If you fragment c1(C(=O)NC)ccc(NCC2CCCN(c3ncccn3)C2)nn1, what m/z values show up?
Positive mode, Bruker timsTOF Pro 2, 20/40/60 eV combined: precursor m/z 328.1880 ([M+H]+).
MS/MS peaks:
328.1886, 100
176.1189, 11
174.1031, 16
165.0772, 3
162.1031, 2
148.0878, 5
134.0721, 4
122.0719, 44
108.0561, 9
96.0562, 4
95.0606, 3
79.0301, 3
CCS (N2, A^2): 177.4
